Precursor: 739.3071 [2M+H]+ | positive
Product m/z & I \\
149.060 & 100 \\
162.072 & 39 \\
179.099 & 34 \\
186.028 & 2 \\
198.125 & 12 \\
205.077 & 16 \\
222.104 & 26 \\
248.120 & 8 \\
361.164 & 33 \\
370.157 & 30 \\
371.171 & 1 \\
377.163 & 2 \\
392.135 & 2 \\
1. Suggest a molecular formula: C20H20FN3O3
2. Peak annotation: 222.104 C11H13FN3O+; 205.077 C11H10FN2O+; 162.072 C10H9FN+; 149.060 C9H9O2+
3. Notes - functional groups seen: urea, benzene ring, indole, aryl fluoride
4. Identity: 1-[1-(1,3-dioxaindan-5-yl)ethyl]-3-[2-(5-fluoro-1H-indol-3-yl)ethyl]urea
5. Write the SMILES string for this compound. CC(NC(=O)NCCc1c[nH]c2ccc(F)cc12)c1ccc2c(c1)OCO2
6. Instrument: Bruker timsTOF Pro 2
7. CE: 40 eV
8. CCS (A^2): 260.6
